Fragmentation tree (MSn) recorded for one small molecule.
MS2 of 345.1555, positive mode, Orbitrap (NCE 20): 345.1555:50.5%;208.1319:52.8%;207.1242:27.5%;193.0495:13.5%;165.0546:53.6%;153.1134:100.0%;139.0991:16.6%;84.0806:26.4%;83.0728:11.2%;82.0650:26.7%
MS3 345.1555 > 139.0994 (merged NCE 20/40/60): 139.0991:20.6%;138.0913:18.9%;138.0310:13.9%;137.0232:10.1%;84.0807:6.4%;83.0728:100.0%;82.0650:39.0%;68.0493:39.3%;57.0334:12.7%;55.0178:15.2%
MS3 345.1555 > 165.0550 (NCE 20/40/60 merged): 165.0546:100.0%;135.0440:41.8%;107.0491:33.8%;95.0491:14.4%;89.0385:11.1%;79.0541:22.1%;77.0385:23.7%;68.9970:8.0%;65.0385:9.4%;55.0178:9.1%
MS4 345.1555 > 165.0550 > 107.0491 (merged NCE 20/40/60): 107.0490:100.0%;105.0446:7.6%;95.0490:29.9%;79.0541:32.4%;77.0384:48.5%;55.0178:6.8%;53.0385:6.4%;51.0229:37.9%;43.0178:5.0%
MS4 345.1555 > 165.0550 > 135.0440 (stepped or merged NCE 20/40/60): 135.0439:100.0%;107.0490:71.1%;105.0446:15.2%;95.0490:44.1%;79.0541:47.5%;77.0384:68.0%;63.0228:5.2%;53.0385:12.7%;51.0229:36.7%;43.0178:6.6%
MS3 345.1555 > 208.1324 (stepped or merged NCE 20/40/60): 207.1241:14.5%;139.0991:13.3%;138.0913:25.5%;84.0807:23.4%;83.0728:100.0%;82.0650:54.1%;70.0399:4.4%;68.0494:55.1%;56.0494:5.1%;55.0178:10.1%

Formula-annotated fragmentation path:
C17H21N4O4+ -(C9H8N3O3)-> C8H13NO+
C17H21N4O4+ -(C8H12N4O)-> C9H9O3+ -(C2H2O2)-> C7H7O+
C17H21N4O4+ -(C8H12N4O)-> C9H9O3+ -(CH2O)-> C8H7O2+
C17H21N4O4+ -(C5H3N3O2)-> C12H18NO2+
- In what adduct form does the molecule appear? [M+H]+
- Provide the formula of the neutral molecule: C17H20N4O4
- Compound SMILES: CC(Oc1ccc2c(c1)OCO2)C(=O)N1CCC(n2nccn2)CC1
